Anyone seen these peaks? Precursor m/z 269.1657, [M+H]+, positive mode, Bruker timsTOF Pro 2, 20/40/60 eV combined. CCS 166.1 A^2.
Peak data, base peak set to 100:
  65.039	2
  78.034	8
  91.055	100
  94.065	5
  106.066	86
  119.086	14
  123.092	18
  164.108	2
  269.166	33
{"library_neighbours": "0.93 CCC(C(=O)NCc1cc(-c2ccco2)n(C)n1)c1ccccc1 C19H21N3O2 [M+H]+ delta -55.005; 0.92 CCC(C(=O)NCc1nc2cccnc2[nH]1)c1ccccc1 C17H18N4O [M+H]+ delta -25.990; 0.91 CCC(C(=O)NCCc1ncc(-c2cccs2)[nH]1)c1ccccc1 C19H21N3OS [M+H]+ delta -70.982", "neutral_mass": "268.1576", "formula": "C17H20N2O", "fragments": "123.092 C7H11N2+; 119.086 C9H11+; 106.066 C7H8N+; 94.065 C6H8N+; 91.055 C7H7+; 78.034 C5H4N+", "diagnostic_ions": "91.055 = benzyl/tropylium", "groups": "amide, benzene ring, pyridine", "smiles": "CCC(C(=O)NCCc1ccccn1)c1ccccc1"}
